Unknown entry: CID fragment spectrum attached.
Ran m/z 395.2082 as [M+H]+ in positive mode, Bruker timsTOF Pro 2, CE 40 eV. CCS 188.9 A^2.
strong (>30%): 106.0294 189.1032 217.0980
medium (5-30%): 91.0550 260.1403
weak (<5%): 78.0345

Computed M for [M+H]+: 395.2082 - 1.0073 = 394.2009
10 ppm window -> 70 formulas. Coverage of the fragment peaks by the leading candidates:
C15H26N10OS -0.6 ppm, 100%
C22H26N4O3 +1.1 ppm, 100%
C19H27FN4O4 -1.8 ppm, 100%
Fragment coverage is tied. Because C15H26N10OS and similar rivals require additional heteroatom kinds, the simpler C22H26N4O3 is chosen (+1.1 ppm; RDBE 12).
How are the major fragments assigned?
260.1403 C14H18N3O2+, loss of C8H9NO
217.0980 C12H13N2O2+, loss of C10H14N2O
189.1032 C11H13N2O+, loss of C11H14N2O2
106.0294 C6H4NO+, loss of C16H23N3O2
91.0550 C7H7+, loss of C15H20N4O3; benzyl/tropylium
78.0345 C5H4N+, loss of C17H23N3O3
Q: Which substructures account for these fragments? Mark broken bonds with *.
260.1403 *C(C)NC(=O)C1CCCN(C(=O)c2ccncc2)C1
217.0980 *C(=O)C1CCCN(C(=O)c2ccncc2)C1
189.1032 *C1CCCN(C(=O)c2ccncc2)C1
106.0294 *C(=O)c1ccncc1
Annotated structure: N-benzyl-2-{[1-(pyridine-4-carbonyl)piperidin-3-yl]formamido}propanamide (C22H26N4O3), CC(NC(=O)C1CCCN(C(=O)c2ccncc2)C1)C(=O)NCc1ccccc1
Chiral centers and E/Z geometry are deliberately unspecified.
